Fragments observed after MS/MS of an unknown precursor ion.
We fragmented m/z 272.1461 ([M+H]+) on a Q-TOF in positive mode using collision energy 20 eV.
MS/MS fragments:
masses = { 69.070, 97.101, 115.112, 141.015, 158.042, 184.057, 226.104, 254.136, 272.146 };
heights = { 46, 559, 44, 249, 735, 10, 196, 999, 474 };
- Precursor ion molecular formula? C14H20F2NO2+
- Write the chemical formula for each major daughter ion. 254.136 C14H18F2NO+; 226.104 C12H14F2NO+; 158.042 C7H6F2NO+; 141.015 C7H3F2O+; 115.112 C7H15O+; 97.101 C7H13+; 69.070 C5H9+
- Neutral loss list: H2O (water) to 254.136
- Elemental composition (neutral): C14H19F2NO2
- What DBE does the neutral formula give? 5
- Groups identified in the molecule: amide, alcohol, benzene ring, aryl fluoride
- Compound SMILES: CC(C)(C)C(CCO)NC(=O)c1ccc(F)c(F)c1
